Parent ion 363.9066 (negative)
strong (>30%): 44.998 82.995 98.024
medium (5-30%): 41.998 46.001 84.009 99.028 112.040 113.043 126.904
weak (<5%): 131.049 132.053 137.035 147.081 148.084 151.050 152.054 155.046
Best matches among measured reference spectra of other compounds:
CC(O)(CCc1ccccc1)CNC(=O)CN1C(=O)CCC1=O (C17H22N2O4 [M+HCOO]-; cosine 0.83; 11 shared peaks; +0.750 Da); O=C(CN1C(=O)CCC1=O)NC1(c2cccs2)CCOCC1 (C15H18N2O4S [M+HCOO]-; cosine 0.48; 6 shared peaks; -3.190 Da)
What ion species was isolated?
[M+Cl]-
How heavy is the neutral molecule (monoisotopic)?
328.9371
Molecular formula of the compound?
C11H8INOS
Instrument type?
Orbitrap ID-X
Collision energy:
60% (normalized)
